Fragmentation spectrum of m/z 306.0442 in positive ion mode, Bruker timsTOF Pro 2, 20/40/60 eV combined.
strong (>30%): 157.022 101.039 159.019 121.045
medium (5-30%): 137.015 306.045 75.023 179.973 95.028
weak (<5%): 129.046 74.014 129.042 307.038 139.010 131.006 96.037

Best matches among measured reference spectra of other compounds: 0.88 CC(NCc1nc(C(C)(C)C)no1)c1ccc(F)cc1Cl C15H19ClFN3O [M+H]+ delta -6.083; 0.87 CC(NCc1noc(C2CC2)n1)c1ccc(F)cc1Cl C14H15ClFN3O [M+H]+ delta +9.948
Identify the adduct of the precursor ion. [M+H-NH3]+
What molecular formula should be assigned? C14H12ClFN4O2
For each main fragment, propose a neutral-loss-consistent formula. 157.022 C8H7ClF+; 121.045 C8H6F+; 101.039 C8H5+; 95.028 C6H4F+; 75.023 C6H3+
Annotated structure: NC(=O)c1nccnc1C(=O)NCCc1ccc(F)cc1Cl
